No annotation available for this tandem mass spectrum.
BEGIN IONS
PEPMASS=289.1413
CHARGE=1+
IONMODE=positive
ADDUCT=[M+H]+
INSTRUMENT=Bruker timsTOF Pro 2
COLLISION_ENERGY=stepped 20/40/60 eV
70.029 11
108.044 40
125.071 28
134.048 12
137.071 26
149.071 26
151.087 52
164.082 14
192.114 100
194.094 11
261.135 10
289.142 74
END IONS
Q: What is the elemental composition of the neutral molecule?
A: C13H16N6O2
Q: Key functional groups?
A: amide, methoxy, pyridine, piperazine
Q: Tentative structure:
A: C1CN(c2cc(OC)ccn2)CCN1C(=O)c1c[nH]nn1
